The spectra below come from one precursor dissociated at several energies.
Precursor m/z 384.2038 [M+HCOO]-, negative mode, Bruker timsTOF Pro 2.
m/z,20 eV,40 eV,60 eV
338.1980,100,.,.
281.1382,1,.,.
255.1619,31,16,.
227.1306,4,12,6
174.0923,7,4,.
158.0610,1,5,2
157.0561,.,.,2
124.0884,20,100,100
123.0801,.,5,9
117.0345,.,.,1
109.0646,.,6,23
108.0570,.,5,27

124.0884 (C6H10N3-) becomes the base peak at high energy, while 338.1980 (C19H24N5O-) holds that role at low energy.
FRAGMENTS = 338.1980 C19H24N5O-; 255.1619 C15H19N4-; 227.1306 C13H15N4-; 124.0884 C6H10N3-; 108.0570 C5H6N3-
FORMULA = C19H25N5O
SMILES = CC(C)c1nnc2n1CCN(C(C(=O)NC1CC1)c1ccccc1)C2
